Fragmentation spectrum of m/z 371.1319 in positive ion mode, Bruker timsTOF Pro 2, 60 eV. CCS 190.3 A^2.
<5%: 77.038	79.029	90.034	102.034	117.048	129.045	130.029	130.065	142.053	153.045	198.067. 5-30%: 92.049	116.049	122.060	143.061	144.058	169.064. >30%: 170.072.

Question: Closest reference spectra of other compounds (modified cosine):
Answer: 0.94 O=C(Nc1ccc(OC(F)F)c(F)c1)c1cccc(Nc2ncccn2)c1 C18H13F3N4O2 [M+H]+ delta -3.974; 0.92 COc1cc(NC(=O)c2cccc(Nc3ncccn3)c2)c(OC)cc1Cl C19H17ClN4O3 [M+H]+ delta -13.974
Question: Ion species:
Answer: [M+H]+
Question: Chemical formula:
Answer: C19H16F2N4O2
Question: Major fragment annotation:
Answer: 122.060 C7H8NO+; 116.049 C8H6N+; 102.034 C7H4N+; 92.049 C6H6N+
Question: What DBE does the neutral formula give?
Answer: 13
Question: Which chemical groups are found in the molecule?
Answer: amide, aniline nitrogen, benzene ring, pyrimidine
Question: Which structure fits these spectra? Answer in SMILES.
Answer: Cc1cc(NC(=O)c2cccc(Nc3ncccn3)c2)ccc1OC(F)F
